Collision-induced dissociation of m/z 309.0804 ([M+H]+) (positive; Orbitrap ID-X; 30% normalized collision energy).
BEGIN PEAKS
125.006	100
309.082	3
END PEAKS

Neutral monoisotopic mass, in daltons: 308.0732. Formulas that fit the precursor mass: C16H12N4OS (-0.2 ppm), C8H14ClFN8S (-1.1 ppm), C10H19F3O3S2 (+1.1 ppm), C7H18ClFN4O4S (+3.2 ppm); 33 CHNOPSFCl formulas within 5 ppm. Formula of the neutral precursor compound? C16H12N4OS. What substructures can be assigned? benzene ring; thiophene; pyrazole. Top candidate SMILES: c1(-c2ccn[nH]2)cccc(-c2noc(-c3ccc(C)s3)n2)c1. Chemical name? 5-(5-METHYLTHIOPHEN-2-YL)-3-[3-(1H-PYRAZOL-5-YL)PHENYL]-1,2,4-OXADIAZOLE.
